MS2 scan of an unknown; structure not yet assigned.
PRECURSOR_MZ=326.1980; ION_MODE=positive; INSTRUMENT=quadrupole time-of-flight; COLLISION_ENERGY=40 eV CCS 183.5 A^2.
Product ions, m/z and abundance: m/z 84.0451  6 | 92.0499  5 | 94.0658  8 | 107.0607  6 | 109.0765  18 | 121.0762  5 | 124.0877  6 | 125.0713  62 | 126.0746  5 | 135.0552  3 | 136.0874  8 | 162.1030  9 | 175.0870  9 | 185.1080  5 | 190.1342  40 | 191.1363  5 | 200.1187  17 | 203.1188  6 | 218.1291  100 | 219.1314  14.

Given [M+H]+, one obtains M = 326.1980 - 1.0073 = 325.1907 Da.
Exam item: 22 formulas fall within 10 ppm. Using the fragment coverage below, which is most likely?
C18H23N5O +1.4 ppm, 93%
C15H24FN5O2 -2.1 ppm, 87%
C16H28N3O2P -3.7 ppm, 91%
C17H28ClN3O -4.2 ppm, 52%
C15H27N5OS -8.9 ppm, 87%
The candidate C18H23N5O wins on explained fragment intensity; error +1.4 ppm, RDBE 10.
How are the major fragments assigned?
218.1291 C12H16N3O+, loss of C6H8N2
200.1187 C12H14N3+, loss of C6H10N2O
190.1342 C11H16N3+, loss of C7H8N2O
125.0713 C6H9N2O+, loss of C12H15N3
109.0765 C6H9N2+, loss of C12H15N3O
It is 1-(2,6-dimethylpyrimidin-4-yl)-N-(6-methylpyridin-2-yl)piperidine-3-carboxamide, C18H23N5O; SMILES string Cc1cccc(NC(=O)C2CCCN(c3cc(C)nc(C)n3)C2)n1.
